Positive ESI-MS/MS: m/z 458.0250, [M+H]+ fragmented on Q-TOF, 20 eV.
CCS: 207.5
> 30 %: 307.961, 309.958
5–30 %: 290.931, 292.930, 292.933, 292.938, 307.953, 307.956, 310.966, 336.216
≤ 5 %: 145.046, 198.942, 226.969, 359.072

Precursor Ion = C16H20BrF3NO4S+
Formula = C16H19BrF3NO4S
Rdbe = 6
Smiles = CCOC(=O)c1ccc(S(=O)(=O)NC2CCCC(C(F)(F)F)C2)c(Br)c1
Name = ethyl 3-bromo-4-{[3-(trifluoromethyl)cyclohexyl]sulfamoyl}benzoate
